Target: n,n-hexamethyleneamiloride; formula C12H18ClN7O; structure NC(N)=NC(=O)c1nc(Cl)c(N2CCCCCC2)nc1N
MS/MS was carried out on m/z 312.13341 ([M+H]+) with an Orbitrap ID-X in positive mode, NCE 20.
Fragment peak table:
Mid-size peaks (5-30%): 227.10605
Big peaks (30-100%): 253.08527 271.09589 312.13391
